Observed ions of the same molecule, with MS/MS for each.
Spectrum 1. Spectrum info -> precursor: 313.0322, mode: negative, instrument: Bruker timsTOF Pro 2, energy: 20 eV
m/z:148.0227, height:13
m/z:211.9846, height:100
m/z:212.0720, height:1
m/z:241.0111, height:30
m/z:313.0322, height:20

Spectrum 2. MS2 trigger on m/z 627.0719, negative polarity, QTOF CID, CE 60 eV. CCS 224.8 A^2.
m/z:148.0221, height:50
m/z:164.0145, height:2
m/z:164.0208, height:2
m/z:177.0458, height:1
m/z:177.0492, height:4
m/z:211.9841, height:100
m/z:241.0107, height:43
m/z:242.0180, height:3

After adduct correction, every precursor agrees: 314.0395 from 313.0322 as [M-H]-, 314.0396 from 627.0719 as [2M-H]-.
Question: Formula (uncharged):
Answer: C12H14N2O4S2
Question: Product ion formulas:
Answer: from the [M-H]- precursor, 241.0111 C9H9N2O2S2-, 211.9846 C8H6NO2S2-, 148.0227 C8H6NS-
Question: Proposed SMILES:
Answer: Cc1nc2ccc(S(=O)(=O)N(C)C(C)C(=O)O)cc2s1
